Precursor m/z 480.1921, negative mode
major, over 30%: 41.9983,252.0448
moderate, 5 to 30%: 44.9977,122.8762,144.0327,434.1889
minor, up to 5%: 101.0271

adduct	[M+HCOO]-
formula	C20H29N5O4S
fragments	252.0448 C10H10N3O3S-, 41.9983 CNO-
smiles	CN(CCNC(=O)c1nnc(-c2ccc(S(=O)(=O)N(C)C)cc2)o1)C1CCCCC1
name	N-{2-[CYCLOHEXYL(METHYL)AMINO]ETHYL}-5-[4-(DIMETHYLSULFAMOYL)PHENYL]-1,3,4-OXADIAZOLE-2-CARBOXAMIDE
instrument	Orbitrap ID-X, MSn scans merged into one pseudo-MS2
collision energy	merged NCE 15/20/40/60
